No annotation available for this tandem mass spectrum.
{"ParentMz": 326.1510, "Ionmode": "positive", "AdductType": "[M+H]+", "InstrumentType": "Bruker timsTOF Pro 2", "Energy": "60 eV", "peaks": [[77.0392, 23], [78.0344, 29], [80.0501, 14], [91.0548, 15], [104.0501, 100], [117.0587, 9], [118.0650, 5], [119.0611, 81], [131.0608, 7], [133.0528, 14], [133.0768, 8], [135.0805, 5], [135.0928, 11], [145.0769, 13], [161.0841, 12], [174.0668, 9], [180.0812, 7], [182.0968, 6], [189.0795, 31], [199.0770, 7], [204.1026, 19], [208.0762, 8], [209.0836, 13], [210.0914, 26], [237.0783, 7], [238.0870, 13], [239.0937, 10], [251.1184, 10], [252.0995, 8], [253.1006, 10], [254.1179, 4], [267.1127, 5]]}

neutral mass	325.1426
fragments	210.0914 C14H12NO+; 204.1026 C12H14NO2+; 189.0795 C11H11NO2+; 119.0611 C7H7N2+; 104.0501 C7H6N+; 91.0548 C7H7+; 78.0344 C5H4N+; 77.0392 C6H5+
formula	C18H19N3O3
rdbe	11
groups	methoxy; urea; benzene ring; pyridine
smiles	O=C1NC2CC(c3cccnc3)(Oc3cc(C)c(OC)cc32)N1C
